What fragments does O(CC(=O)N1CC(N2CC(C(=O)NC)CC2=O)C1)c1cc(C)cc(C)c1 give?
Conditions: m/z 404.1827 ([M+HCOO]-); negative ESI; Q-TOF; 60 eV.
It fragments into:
- Dominant [> 30 %]: 84.0463 [C4H6NO-],112.0399 [C5H6NO2-]
- Intermediate [5–30 %]: 121.0644 [C8H9O-]
